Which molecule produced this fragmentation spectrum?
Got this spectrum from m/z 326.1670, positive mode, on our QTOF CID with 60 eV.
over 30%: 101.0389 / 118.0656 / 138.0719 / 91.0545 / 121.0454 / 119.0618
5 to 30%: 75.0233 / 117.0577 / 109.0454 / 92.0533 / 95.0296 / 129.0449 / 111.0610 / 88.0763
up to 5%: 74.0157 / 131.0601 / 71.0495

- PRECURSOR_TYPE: [M+H]+
- Formula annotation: C19H20FN3O
- Compound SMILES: c1cc(C(Cn2cnc3ccccc32)NC(=O)CCC)ccc1F
